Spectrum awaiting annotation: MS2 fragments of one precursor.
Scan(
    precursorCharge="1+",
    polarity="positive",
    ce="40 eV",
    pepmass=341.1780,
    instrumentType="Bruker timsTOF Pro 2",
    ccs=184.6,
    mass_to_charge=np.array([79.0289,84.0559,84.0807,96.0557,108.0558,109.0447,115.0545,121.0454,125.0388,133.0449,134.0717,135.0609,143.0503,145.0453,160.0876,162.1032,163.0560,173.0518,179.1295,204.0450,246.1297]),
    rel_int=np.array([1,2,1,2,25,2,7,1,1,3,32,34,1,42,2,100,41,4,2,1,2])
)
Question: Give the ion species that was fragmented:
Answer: [M+H]+
Question: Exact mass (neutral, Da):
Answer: 340.1699
Question: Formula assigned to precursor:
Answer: C19H22FN4O+
Question: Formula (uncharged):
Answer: C19H21FN4O
Question: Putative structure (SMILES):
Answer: O=C(NC1CCCN(c2ncccn2)C1)C1CC1c1ccc(F)cc1
Question: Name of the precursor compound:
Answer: 2-(4-fluorophenyl)-N-[1-(pyrimidin-2-yl)piperidin-3-yl]cyclopropane-1-carboxamide
